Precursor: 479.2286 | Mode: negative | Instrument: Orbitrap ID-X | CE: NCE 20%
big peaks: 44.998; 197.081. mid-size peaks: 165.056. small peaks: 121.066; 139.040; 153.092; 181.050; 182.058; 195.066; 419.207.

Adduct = [M+HCOO]-
Neutral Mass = 434.2305
Fragments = 197.081 C10H13O4-, 182.058 C9H10O4-, 181.050 C9H9O4-, 165.056 C9H9O3-, 139.040 C7H7O3-
Formula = C24H34O7
Rdbe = 8
Np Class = Polyketides > Linear polyketides > Open-chain polyketides
Smiles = COc1c(C)c(C(C)(O)C(O)C(C)=CC(C)=CC2(C)OC(C)C3(C)OC23)oc(=O)c1C
Name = Verrucosidinol
Reported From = Penicillium aurantiogriseum
